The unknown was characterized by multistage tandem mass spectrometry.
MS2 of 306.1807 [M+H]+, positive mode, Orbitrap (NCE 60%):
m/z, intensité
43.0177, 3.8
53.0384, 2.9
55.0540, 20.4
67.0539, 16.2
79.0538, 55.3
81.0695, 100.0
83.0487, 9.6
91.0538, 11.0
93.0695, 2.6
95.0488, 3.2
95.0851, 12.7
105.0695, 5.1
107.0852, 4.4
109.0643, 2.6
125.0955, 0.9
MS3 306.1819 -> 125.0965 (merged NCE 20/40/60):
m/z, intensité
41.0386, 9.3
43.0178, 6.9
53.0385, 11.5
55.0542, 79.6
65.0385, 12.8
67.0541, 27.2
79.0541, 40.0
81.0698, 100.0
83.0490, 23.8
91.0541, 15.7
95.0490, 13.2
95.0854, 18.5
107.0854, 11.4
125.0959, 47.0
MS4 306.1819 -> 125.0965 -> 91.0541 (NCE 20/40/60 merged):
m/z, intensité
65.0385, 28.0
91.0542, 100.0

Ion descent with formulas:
C16H24N3O3+ -(C8H11N3O2)-> C8H13O+ -(CH6O)-> C7H7+
Formula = C16H23N3O3
Smiles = C1CC(CC=C)(C(=O)N2CCC(c3nc(C)no3)C2)CCO1
